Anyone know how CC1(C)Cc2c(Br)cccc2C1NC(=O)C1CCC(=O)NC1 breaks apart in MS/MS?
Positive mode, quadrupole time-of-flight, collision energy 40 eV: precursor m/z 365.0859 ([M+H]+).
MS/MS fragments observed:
strong (>30%): 144.094 [C11H12+]
medium (5-30%): 129.071 [C10H9+] 223.012 [C11H12Br+]
weak (<5%): 143.086 [C11H11+]
